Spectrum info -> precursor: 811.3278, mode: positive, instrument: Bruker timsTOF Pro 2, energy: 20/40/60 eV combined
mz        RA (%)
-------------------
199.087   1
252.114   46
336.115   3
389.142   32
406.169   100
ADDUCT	[2M+H]+
FORMULA	C22H20FN5O2
PRECURSOR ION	C44H41F2N10O4+
SMILES	O=C(N)c1cc(NC(=O)c2cn(CCC#N)nc2-c2ccc(C)c(C)c2)ccc1F
NAME	N-(3-carbamoyl-4-fluorophenyl)-1-(2-cyanoethyl)-3-(3,4-dimethylphenyl)-1H-pyrazole-4-carboxamide
